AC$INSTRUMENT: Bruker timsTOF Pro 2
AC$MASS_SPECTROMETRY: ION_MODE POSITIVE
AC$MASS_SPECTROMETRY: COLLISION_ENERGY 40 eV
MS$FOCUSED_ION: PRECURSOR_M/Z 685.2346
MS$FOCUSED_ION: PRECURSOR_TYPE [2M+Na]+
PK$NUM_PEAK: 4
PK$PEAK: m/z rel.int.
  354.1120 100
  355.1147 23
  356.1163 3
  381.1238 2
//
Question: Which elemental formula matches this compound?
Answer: C18H18FNO4
